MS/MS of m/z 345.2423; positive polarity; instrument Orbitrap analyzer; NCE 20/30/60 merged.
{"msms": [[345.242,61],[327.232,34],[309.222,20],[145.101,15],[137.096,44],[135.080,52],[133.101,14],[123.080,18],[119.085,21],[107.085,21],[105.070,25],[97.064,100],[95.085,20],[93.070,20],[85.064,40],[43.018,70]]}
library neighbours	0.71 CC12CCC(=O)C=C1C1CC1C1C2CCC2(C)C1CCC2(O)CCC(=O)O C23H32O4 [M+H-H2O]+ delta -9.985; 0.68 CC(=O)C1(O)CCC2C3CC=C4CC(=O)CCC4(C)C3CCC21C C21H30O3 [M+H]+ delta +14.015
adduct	[M+H]+
candidate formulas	C20H34F2S (+0.3 ppm), C22H32O3 (-0.4 ppm), C16H33N4O2P (+2.6 ppm), C17H32F4O2 (+3.4 ppm), C19H33FO4 (-3.7 ppm); 9 CHNOPSFCl formulas within 5 ppm
formula	C22H32O3
fragments	137.096 C9H13O+; 135.080 C9H11O+; 97.064 C6H9O+; 85.064 C5H9O+; 43.018 C2H3O+
class	Pregnane steroids
name	medrysone
smiles	CC(=O)C1CCC2C3CC(C)C4=CC(=O)CCC4(C)C3C(O)CC12C
